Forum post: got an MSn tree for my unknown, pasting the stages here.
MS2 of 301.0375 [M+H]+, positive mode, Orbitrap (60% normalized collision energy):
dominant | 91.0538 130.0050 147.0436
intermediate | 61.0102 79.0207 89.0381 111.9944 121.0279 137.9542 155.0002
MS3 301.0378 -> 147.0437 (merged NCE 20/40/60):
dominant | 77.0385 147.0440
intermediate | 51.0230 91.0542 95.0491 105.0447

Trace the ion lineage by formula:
C15H10ClN2O3+ -(C6H3ClN2O)-> C9H7O2+
Q: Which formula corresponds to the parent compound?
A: C15H9ClN2O3
Q: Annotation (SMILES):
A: O=C(Nc1ccc(Cl)cn1)c1cc(=O)c2ccccc2o1
Q: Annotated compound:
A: N-(5-chloro-2-pyridinyl)-4-oxo-4H-chromene-2-carboxamide
